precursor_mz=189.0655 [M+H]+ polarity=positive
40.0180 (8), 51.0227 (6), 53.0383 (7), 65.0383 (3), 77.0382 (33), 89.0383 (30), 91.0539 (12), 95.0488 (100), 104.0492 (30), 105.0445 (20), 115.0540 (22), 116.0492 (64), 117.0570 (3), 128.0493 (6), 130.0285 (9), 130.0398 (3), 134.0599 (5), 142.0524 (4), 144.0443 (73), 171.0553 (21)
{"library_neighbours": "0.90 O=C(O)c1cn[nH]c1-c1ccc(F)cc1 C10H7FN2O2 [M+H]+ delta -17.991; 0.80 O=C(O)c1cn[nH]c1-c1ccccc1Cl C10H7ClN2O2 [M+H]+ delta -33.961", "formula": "C10H8N2O2", "fragments": "171.0553 C10H7N2O+, 128.0493 C9H6N+, 77.0382 C6H5+", "smiles": "c1ccccc1-c1[nH]ncc1C(=O)O", "name": "3-phenyl-1H-pyrazole-4-carboxylic acid", "instrument": "Orbitrap ID-X", "collision_energy": "60% (normalized)"}
